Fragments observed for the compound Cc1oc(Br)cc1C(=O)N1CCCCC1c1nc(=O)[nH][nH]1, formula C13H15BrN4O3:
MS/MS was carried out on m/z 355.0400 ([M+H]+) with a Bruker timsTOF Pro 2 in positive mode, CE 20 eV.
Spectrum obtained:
355.0408	89	C13H16BrN4O3+
275.1146	14	C13H15N4O3+
258.0887	2	C13H12N3O3+
195.0889	8	C8H11N4O2+
186.9397	100	C6H4BrO2+
169.1087	7	C7H13N4O+
